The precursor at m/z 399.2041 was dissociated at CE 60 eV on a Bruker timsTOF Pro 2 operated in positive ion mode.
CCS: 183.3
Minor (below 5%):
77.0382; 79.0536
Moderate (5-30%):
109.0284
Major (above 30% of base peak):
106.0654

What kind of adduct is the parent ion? [M+H]+. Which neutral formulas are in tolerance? C20H31ClN2O4 (-1.0 ppm), C21H32ClFN2S (+2.4 ppm), C12H28FN8O4P (+3.3 ppm), C21H26N4O4 (+3.6 ppm); 87 CHNOPSFCl formulas within 10 ppm. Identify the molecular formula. C21H26N4O4. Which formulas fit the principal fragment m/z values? 109.0284 C6H5O2+, 106.0654 C7H8N+. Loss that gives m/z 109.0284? C15H22N4O2. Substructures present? amide, urea, benzene ring, piperidine, furan. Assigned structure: CC(=O)Nc1ccc(CNC(=O)N2CCC(NC(=O)c3ccoc3C)CC2)cc1.
